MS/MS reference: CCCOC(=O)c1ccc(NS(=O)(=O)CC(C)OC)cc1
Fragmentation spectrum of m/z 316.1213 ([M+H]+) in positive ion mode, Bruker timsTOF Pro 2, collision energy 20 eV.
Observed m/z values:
1) picco 73.0647: 10.0 (C4H9O+)
2) picco 120.0438: 100.0 (C7H6NO+)
3) picco 120.0475: 38.1
4) picco 138.0542: 10.3 (C7H8NO2+)
5) picco 138.0578: 17.2
6) picco 148.0233: 24.9
7) picco 194.0838: 7.2
8) picco 206.0174: 7.4
9) picco 206.0231: 9.5
10) picco 206.0288: 14.7
11) picco 256.0640: 10.3 (C11H14NO4S+)
12) picco 285.1002: 8.6 (C13H19NO4S+)
